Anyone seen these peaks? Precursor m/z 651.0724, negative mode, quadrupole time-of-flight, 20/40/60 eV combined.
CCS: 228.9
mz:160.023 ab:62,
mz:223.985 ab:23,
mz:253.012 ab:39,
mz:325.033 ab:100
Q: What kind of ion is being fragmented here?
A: [2M-H]-
Q: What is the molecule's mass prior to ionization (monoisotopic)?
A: 326.0395
Q: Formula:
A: C13H14N2O4S2
Q: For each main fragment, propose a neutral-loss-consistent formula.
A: 223.985 C9H6NO2S2-; 160.023 C9H6NS-
Q: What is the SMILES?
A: CC(C(=O)O)N(C)S(=O)(=O)c1csc(-c2ccccc2)n1
Q: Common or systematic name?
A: 2-(N-methyl-2-phenyl-1,3-thiazole-4-sulfonamido)propanoic acid
